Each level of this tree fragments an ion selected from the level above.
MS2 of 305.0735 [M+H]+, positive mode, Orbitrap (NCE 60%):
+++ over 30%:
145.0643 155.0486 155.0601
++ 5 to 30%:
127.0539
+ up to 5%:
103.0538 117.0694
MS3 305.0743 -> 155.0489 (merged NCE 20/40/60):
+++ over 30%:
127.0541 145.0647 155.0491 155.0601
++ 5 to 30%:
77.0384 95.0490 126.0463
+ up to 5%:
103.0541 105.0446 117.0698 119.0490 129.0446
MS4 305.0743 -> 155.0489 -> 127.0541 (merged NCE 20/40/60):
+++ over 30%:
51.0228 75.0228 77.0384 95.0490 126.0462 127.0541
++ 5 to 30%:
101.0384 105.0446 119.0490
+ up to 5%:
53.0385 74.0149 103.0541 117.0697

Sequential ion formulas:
C18H13N2OS+ -(C7H6N2S)-> C11H7O+ -(CO)-> C10H7+
Elemental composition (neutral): C18H12N2OS. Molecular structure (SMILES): c1ccc2ccc(C(=O)Nc3nc4ccccc4s3)cc2c1.
